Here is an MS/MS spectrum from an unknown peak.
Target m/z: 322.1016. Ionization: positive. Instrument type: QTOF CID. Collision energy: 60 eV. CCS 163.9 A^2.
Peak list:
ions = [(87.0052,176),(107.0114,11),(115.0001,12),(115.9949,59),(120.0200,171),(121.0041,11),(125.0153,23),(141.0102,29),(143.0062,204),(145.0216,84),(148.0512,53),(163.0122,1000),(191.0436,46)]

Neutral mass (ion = [M+H]+): 322.1016 - 1.0073 = 321.0943 Da.
Note: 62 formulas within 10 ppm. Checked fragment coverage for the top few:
C9H15F4N3O5 -1.4 ppm, 100%
C12H14F3N3O4 +2.1 ppm, 100%
C10H11N9O4 +2.9 ppm, 100%
C15H13F2N3O3 +5.7 ppm, 100%
Equal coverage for C12H14F3N3O4 and C10H11N9O4 in the MS/MS; the formula we report is C12H14F3N3O4 (+2.1 ppm, RDBE 6).
How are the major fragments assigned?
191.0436 C7H6F3N2O+, loss of C5H9NO3
163.0122 C5H2F3N2O+, loss of C7H13NO3
Cleaved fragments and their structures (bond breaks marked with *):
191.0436 *C(=O)c1cnn(CC)c1C(F)(F)F
163.0122 *C(=O)c1cnn(*)c1C(F)(F)F
Output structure CCn1ncc(C(=O)N2CCOC(C(=O)O)C2)c1C(F)(F)F, formula C12H14F3N3O4.
